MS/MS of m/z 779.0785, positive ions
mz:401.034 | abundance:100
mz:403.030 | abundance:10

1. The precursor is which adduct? [2M+Na]+
2. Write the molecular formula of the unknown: C15H14N4O4S2
3. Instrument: Bruker timsTOF Pro 2
4. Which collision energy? 20/40/60 eV combined
5. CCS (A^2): 249.0
